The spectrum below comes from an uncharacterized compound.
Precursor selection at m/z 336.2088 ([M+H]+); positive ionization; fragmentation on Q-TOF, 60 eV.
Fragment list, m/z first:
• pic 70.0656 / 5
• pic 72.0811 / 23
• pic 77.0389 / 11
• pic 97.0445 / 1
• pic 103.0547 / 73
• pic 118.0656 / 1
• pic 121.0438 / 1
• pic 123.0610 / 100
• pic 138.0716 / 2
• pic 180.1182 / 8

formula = C18H26FN3O2
groups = amide, primary amine, benzene ring, aryl fluoride
smiles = c1ccc(F)cc1CCN(C(=O)CNC(=O)C(N)C(C)C)C1CC1
